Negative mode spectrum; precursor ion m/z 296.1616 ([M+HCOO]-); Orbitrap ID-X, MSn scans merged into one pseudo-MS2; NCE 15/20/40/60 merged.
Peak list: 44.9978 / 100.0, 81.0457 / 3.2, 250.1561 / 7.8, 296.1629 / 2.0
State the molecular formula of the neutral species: C13H21N3O2. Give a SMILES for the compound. Cn1cc(C(=O)NCC2(O)CCCCCC2)cn1.
